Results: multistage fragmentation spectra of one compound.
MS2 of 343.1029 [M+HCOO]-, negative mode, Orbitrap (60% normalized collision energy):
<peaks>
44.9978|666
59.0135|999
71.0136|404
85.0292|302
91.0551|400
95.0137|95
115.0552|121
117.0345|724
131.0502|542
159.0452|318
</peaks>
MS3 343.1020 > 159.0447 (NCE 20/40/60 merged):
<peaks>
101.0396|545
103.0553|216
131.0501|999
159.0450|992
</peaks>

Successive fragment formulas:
C15H19O9- -(C5H12O7)-> C10H7O2-
formula	C14H18O7
smiles	O=C(Cc1ccccc1)OC1C(O)OC(CO)C(O)C1O
